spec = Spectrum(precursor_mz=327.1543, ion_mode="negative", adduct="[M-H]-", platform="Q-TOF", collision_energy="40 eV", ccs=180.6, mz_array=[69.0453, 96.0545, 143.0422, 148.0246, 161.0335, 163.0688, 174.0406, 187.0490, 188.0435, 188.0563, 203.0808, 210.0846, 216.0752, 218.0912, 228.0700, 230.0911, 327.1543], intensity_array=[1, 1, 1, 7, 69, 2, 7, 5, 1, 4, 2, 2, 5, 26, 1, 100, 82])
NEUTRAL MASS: 328.1623
PRECURSOR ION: C14H18F3N6-
FORMULA: C14H19F3N6
GROUPS: tertiary amine, piperidine, imidazole, trifluoromethyl
SMILES: CCn1ncnc1CN1CCCC(c2ncc(C(F)(F)F)[nH]2)C1
